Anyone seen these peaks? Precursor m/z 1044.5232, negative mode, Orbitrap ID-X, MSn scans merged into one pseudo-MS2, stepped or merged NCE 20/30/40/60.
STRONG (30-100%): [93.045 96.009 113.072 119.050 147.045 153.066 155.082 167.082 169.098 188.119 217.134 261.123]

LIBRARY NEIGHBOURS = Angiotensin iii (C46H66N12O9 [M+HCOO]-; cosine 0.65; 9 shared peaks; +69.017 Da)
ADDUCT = [M-H]-
FORMULA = C50H71N13O12
RDBE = 22
NAME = Angiotensin ii
SMILES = CCC(C)C(NC(=O)C(Cc1ccc(O)cc1)NC(=O)C(NC(=O)C(CCCN=C(N)N)NC(=O)C(N)CC(=O)O)C(C)C)C(=O)NC(Cc1cnc[nH]1)C(=O)N1CCCC1C(=O)NC(Cc1ccccc1)C(=O)O
